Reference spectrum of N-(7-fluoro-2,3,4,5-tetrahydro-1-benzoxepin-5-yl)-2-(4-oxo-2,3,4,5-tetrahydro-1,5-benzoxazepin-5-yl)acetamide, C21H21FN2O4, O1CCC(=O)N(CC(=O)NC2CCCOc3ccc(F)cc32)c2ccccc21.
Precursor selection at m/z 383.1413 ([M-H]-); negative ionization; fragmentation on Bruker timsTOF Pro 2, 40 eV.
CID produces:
ProductMz|rel_int
92.0268|14
93.0356|20
111.0222|12
111.0254|17
112.0356|3
120.0218|49
136.0397|24
147.0322|62
158.0610|26
163.0564|35
176.0182|3
176.0695|31
234.0569|3
263.1191|44
300.1036|100
Collision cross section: 202.3
